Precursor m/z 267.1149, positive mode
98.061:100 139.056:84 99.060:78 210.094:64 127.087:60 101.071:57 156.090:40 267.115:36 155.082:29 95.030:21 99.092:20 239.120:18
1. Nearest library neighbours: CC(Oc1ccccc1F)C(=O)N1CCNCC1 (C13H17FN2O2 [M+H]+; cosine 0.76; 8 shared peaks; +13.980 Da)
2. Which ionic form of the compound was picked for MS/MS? [M+H]+
3. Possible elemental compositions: C15H19ClO2 (+1.0 ppm), C14H19O3P (+1.7 ppm), C13H15FN2O3 (+3.6 ppm), C21H14 (-7.2 ppm), C7H16FN6O2P (+7.5 ppm); 19 CHNOPSFCl formulas within 10 ppm
4. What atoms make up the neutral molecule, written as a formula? C13H15FN2O3
5. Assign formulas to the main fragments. 210.094 C11H13FNO2+, 139.056 C8H8FO+, 127.087 C6H11N2O+, 99.060 C6H8F+, 98.061 C5H8NO+
6. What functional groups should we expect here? amide, lactam, benzene ring, piperazine, aryl fluoride
7. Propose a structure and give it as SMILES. c1ccc(F)cc1OC(C)C(=O)N1CCNC(=O)C1
8. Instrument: Bruker timsTOF Pro 2
9. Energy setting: stepped 20/40/60 eV
10. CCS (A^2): 162.2
